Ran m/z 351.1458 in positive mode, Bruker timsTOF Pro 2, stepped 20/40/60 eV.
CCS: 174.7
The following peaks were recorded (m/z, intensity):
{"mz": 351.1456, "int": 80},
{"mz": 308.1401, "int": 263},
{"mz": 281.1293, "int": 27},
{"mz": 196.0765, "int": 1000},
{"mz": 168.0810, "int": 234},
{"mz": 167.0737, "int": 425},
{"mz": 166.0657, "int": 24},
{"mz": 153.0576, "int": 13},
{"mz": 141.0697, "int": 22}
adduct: [M+H]+
neutral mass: 350.1379
formula: C19H18N4O3
rdbe: 13
smiles: Cc1c(C(=O)N2CCOC(c3ncon3)C2)cccc1-c1ccccn1
